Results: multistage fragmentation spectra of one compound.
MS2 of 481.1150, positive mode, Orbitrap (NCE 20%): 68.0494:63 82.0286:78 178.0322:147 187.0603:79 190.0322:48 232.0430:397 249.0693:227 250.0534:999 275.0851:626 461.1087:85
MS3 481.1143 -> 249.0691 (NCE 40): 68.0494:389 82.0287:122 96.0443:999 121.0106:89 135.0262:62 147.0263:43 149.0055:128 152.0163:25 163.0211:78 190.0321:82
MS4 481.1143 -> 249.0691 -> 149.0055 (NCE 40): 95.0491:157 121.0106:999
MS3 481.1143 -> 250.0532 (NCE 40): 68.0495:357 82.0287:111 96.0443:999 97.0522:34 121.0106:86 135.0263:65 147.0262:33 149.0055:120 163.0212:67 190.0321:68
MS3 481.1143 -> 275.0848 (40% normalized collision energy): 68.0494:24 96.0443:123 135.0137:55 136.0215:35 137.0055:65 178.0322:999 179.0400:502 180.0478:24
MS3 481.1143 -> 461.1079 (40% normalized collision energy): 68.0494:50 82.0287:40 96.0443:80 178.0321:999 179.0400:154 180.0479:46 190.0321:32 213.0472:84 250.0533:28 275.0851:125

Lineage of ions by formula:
C21H20F3N4O4S+ -(C9H7F3N2O2)-> C12H13N2O2S+ -(C4H8N2O)-> C8H5OS+
C21H20F3N4O4S+ -(C7H5F3N2O2)-> C14H15N2O2S+
C21H20F3N4O4S+ -(FH)-> C21H19F2N4O4S+
- Anyone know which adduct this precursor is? [M+H]+
- What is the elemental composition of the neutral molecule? C21H19F3N4O4S
- Structure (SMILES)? c1cc(C(F)(F)F)cc([N+](=O)[O-])c1NCCNC(=O)c1ccccc1SCc1cc(C)no1
